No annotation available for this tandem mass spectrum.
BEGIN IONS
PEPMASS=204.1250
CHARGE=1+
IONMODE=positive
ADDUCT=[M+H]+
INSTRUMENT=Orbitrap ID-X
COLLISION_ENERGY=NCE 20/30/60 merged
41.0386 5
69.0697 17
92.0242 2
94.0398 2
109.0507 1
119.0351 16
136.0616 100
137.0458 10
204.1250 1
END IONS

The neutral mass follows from [M+H]+ as 204.1250 - 1.0073 = 203.1177 Da.
5 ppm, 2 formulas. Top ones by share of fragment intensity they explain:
C7H14FN5O -2.5 ppm, 14%
C10H13N5 +3.1 ppm, 93%
C10H13N5 is favoured by the fragmentation data (+3.1 ppm; RDBE 7).
Explained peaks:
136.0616 C5H6N5+, loss of isoprene (C5H8); protonated adenine
119.0351 C5H3N4+, loss of C5H11N
69.0697 C5H9+, loss of C5H5N5; prenyl cation
41.0386 C3H5+, loss of C7H9N5
Our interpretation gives Triacanthine (C10H13N5): CC(C)=CCn1cnc(N)c2ncnc1-2
Identify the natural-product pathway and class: Alkaloids / Pseudoalkaloids
